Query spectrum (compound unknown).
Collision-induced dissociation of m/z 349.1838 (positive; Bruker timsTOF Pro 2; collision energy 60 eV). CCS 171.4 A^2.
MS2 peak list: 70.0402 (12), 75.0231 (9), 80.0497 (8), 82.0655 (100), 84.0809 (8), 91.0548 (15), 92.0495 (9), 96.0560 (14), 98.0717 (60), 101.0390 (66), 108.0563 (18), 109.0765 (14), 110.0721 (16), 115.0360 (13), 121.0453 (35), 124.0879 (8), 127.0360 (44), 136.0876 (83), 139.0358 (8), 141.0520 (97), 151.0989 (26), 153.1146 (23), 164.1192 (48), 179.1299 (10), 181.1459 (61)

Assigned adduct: [M+H]+. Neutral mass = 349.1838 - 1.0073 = 348.1765 Da.
We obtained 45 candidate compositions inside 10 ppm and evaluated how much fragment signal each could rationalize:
C18H22F2N4O +1.0 ppm, 100%
C13H20N10O2 -1.6 ppm, 96%
C15H23F3N4O2 -2.3 ppm, 92%
C11H19F3N10 +5.5 ppm, 100%
Fragment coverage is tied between C18H22F2N4O and C11H19F3N10; the assignment is C18H22F2N4O (+1.0 ppm, RDBE 9).
Annotated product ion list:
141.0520 C8H7F2+, loss of C10H16N4O
127.0360 C7H5F2+, loss of C11H18N4O
121.0453 C8H6F+, loss of C10H17FN4O
109.0765 C6H9N2+, loss of C12H14F2N2O
101.0390 C8H5+, loss of C10H18F2N4O
98.0717 C4H8N3+, loss of C14H15F2NO
96.0560 C4H6N3+, loss of C14H17F2NO
91.0548 C7H7+, loss of C11H16F2N4O; benzyl/tropylium
82.0655 C5H8N+, loss of C13H15F2N3O
Substructures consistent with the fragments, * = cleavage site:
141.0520 *CCc1cccc(F)c1F
127.0360 *Cc1cccc(F)c1F
98.0717 *c1nncn1CC
96.0560 *c1nncn1CC
In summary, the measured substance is c1nnc(C2CCN(C(=O)CCc3cccc(F)c3F)CC2)n1CC, of composition C18H22F2N4O.
